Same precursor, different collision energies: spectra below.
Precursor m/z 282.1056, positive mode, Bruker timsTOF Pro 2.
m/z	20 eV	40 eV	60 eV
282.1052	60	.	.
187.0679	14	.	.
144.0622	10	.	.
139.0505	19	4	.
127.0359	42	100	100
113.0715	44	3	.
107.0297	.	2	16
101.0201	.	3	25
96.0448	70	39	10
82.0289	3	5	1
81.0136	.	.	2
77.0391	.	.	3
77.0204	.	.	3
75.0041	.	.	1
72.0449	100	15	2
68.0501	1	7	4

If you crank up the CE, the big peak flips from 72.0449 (C3H6NO+) to 127.0359 (C7H5F2+).
Adduct	[M+H]+
Formula	C13H13F2N3O2
Name	1-[(2,5-difluorophenyl)methyl]-3-[(3-methyl-1,2-oxazol-5-yl)methyl]urea
Smiles	Cc1cc(CNC(=O)NCc2cc(F)ccc2F)on1
